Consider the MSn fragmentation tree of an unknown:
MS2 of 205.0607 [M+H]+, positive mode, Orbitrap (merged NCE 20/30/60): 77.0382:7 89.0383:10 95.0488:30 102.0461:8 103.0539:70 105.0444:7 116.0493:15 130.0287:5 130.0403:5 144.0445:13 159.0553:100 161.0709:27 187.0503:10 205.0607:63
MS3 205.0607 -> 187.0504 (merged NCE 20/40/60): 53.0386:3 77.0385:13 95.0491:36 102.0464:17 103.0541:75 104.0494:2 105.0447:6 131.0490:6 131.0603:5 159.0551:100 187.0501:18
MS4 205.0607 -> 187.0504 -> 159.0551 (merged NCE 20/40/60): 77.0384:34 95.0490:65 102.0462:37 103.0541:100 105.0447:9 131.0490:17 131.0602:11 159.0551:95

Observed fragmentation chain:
C10H9N2O3+ -(H2O)-> C10H7N2O2+ -(CO)-> C9H7N2O+
{"formula": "C10H8N2O3", "smiles": "O=C(O)Cc1n[nH]c(=O)c2ccccc12"}
